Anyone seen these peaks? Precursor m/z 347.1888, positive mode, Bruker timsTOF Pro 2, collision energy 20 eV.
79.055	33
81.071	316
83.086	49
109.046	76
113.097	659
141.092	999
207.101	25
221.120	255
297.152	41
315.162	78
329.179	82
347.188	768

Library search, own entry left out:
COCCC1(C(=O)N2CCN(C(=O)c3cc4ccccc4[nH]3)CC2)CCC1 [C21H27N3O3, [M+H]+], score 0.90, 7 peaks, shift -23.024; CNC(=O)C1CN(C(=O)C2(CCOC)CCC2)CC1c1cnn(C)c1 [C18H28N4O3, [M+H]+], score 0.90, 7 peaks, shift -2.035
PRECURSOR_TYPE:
[M+H]+
What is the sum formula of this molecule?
C18H23FN4O2
Annotated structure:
C1CCC1(CCOC)C(=O)Nc1nnn(Cc2ccccc2F)c1C
